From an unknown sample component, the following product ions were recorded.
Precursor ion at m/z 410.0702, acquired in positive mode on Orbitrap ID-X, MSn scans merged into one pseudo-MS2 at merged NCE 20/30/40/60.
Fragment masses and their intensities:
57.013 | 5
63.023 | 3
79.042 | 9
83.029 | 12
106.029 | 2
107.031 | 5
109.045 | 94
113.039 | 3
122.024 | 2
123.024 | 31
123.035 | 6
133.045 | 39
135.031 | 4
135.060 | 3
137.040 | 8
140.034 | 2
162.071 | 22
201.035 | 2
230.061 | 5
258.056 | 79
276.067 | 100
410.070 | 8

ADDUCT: [M+H]+
FORMULA: C21H13ClFN3O3
GROUPS: ketone; benzene ring; pyridine; aryl fluoride; aryl chloride
SMILES: O=C(Cn1cccc(-c2nc(-c3ccccc3Cl)no2)c1=O)c1ccc(F)cc1
